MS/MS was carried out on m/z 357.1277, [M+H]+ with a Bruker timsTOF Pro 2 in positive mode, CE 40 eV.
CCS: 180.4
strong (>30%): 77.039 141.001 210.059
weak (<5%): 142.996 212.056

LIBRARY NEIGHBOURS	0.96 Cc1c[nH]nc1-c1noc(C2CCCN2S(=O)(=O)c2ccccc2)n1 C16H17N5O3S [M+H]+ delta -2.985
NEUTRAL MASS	356.1195
CANDIDATE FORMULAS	C19H20N2O3S (+2.7 ppm), C11H16F4N6O3 (-4.4 ppm), C8H20ClF3N6O4 (+4.9 ppm), C12H22F5O4P (+8.0 ppm); 99 CHNOPSFCl formulas within 10 ppm
FORMULA	C19H20N2O3S
DIAGNOSTIC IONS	77.039 = phenyl
SMILES	c1cccc2c1N(C(=O)C1CCCN1S(=O)(=O)c1ccccc1)CC2
